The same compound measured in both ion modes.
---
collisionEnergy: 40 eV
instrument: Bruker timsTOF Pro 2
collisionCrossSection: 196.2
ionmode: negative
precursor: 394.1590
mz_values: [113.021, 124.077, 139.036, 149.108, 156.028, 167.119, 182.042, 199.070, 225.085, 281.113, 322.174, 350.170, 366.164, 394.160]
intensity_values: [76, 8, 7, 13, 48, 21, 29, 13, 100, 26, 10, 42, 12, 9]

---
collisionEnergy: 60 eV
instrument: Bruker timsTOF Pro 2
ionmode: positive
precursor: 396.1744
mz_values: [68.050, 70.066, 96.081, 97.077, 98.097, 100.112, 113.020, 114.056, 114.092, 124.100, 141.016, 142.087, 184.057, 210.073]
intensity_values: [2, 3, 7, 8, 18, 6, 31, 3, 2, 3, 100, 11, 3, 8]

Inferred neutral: 395.1663 from 394.1590 as [M-H]-, 395.1671 from 396.1744 as [M+H]+
Question: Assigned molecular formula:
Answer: C19H23F2N3O4
Question: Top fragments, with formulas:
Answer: from the [M-H]- precursor, 350.170 C18H22F2N3O2-; 225.085 C11H11F2N2O-; 182.042 C9H6F2NO-; 156.028 C7H4F2NO-; 113.021 C6H3F2-
Question: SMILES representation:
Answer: O=C(O)CN1CCCCC(N2CCN(C(=O)c3ccc(F)c(F)c3)CC2)C1=O
